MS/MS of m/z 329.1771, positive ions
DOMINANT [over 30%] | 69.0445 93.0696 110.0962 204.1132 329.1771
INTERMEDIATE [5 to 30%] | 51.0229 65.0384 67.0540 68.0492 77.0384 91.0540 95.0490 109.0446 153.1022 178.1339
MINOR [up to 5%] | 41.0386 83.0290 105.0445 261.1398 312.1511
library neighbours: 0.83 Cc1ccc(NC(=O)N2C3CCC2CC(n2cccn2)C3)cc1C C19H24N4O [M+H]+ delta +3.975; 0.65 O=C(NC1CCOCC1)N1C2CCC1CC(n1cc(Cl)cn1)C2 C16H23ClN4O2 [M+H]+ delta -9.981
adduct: [M+H]+
formula: C18H21FN4O
fragments: 204.1132 C11H14N3O+; 153.1022 C8H13N2O+; 110.0962 C7H12N+; 109.0446 C7H6F+; 93.0696 C7H9+; 91.0540 C7H7+; 69.0445 C3H5N2+; 67.0540 C5H7+
diagnostic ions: 109.0446 = fluorobenzyl; 91.0540 = benzyl/tropylium; 77.0384 = phenyl
smiles: n1(C2CC3CCC(C2)N3C(=O)NCc2ccc(F)cc2)cccn1
instrument: Orbitrap ID-X, MSn scans merged into one pseudo-MS2
collision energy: merged NCE 20/30/40/60
